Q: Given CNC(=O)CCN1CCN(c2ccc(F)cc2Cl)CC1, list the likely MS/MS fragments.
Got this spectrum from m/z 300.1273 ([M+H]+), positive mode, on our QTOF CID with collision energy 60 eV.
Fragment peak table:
212.051 ... 11
197.028 ... 11
184.033 ... 8
156.002 ... 100
149.057 ... 10
148.056 ... 14
143.006 ... 8
135.049 ... 10
128.991 ... 32
70.065 ... 16
Collision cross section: 168.6
